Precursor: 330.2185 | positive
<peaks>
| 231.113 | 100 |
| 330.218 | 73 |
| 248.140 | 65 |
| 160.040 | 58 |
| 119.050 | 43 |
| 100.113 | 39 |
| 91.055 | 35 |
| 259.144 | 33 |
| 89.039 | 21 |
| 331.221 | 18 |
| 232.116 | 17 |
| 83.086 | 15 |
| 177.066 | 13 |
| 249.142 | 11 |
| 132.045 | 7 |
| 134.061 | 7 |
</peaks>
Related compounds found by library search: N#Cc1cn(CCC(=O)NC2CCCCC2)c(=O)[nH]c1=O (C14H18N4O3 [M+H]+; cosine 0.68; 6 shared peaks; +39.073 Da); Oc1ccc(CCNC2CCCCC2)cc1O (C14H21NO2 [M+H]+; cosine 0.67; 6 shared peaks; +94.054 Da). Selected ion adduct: [M+H]+. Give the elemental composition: C19H27N3O2. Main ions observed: 248.140 C13H18N3O2+, 231.113 C13H15N2O2+, 160.040 C9H6NO2+. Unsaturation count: 8. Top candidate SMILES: O=C(NCc1cccc(C(=O)N2CCCC2)c1)NC1CCCCC1. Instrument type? Bruker timsTOF Pro 2. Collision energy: 20/40/60 eV combined. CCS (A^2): 185.8.
